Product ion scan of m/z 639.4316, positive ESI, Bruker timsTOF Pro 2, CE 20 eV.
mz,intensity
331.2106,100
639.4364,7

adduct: [2M+Na]+
formula: C16H28N4O2
fragments: 331.2106 C16H28N4NaO2+
rdbe: 5
